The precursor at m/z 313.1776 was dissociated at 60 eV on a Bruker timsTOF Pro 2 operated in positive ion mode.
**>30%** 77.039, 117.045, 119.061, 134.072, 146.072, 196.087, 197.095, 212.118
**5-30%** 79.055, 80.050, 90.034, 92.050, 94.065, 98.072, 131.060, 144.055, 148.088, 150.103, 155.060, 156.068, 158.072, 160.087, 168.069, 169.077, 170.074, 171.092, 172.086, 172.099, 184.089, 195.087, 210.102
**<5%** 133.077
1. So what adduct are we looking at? [M+H]+
2. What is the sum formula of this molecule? C16H20N6O
3. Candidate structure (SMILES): Cc1ccnc(N2CCCC(O)(Cc3nncn3C)C2)c1C#N
